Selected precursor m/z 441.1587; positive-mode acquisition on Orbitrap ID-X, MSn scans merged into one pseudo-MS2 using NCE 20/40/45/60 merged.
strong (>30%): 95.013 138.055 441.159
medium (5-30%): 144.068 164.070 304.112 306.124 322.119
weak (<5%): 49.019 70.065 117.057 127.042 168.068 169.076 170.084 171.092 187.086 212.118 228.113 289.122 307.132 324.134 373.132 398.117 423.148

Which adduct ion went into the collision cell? [M+H]+. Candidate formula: C22H24N4O4S. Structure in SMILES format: O=C(c1ccco1)N1CCN(c2ccc3cc(S(=O)(=O)N4CCCC4)ccc3n2)CC1. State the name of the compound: 2-[4-(FURAN-2-CARBONYL)PIPERAZIN-1-YL]-6-(PYRROLIDINE-1-SULFONYL)QUINOLINE.
